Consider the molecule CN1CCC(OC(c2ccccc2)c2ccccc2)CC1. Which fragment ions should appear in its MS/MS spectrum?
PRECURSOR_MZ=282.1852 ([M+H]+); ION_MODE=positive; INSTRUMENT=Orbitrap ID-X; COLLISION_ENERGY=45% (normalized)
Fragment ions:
Ion m/z,Intensity
44.0496,7
114.0914,15
116.1071,26
152.0622,7
165.0702,9
166.0779,3
167.0858,100
282.1859,12
